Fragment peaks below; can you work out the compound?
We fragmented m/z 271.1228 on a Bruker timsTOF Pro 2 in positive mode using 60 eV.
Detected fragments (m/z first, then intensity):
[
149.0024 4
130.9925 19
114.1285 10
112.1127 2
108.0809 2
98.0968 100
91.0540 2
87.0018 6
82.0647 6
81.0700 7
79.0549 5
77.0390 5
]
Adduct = [M+H]+
Neutral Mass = 270.1150
Precursor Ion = C11H19N4O2S+
Fragments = 130.9925 C3H3N2O2S+; 114.1285 C7H16N+; 98.0968 C6H12N+; 87.0018 C2H3N2S+; 82.0647 C5H8N+; 81.0700 C6H9+; 79.0549 C6H7+; 77.0390 C6H5+
Formula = C11H18N4O2S
Rdbe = 5
Groups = nitrile; sulfonamide; imidazole
Smiles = CCCC(C#N)(CCC)NS(=O)(=O)c1c[nH]cn1
